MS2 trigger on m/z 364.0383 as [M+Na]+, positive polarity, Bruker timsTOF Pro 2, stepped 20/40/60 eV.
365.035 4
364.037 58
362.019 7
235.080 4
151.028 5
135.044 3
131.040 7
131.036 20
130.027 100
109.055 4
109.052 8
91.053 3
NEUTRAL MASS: 341.0489
FORMULA: C15H16ClNO4S
FRAGMENTS: 130.027 C6H5NNaO+
SMILES: O(CCC)c1cc(S(=O)(=O)Nc2ccccc2O)ccc1Cl
